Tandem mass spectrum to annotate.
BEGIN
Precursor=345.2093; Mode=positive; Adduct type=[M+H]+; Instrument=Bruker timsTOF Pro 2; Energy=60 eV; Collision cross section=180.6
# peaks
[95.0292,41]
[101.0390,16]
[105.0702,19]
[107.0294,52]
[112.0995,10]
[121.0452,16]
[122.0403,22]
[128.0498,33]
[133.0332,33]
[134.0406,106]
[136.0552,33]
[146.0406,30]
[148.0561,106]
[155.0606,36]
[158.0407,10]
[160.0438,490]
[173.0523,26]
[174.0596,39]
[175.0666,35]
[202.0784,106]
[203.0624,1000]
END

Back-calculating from [M+H]+, 345.2093 - 1.0073 yields a neutral mass of 344.2020 Da.
Within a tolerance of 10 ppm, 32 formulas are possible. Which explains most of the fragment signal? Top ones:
C10H28N6O7 +0.2 ppm, 51%
C19H25FN4O +2.3 ppm, 99%
C9H23F3N10O +3.4 ppm, 56%
C22H24N4 +5.6 ppm, 54%
Record: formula C19H25FN4O; mass accuracy +2.3 ppm; RDBE 9; chosen by fragment support.
Major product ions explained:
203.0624 C11H8FN2O+, loss of C8H18N2
202.0784 C11H9FN3+, loss of C8H17NO
175.0666 C10H8FN2+, loss of C9H18N2O
174.0596 C10H7FN2+, loss of C9H19N2O
160.0438 C9H5FN2+, loss of C10H21N2O
155.0606 C10H7N2+, loss of C9H19FN2O
95.0292 C6H4F+, loss of C13H22N4O
Fragment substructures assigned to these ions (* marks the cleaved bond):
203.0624 *C(=O)c1cc(C)n(-c2cccc(F)c2)n1
175.0666 *c1cc(C)n(-c2cccc(F)c2)n1
174.0596 *c1cc(C)n(-c2cccc(F)c2)n1
160.0438 *c1cc(*)n(-c2cccc(F)c2)n1
Annotation: c1ccc(F)cc1-n1nc(C(=O)N2CCCN(C)CC2CC)cc1C, C19H25FN4O
